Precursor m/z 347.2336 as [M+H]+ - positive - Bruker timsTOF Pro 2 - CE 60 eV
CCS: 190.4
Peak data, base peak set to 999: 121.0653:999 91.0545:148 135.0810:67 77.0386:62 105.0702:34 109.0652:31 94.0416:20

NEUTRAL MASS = 346.2256
DIAGNOSTIC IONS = 91.0545 = benzyl/tropylium; 77.0386 = phenyl
FORMULA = C20H30N2O3
GROUPS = amide; methoxy; tertiary amine; benzene ring; morpholine
SMILES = COc1ccc(C(NC(=O)CN2CCOC3(CCC3)C2)C(C)C)cc1
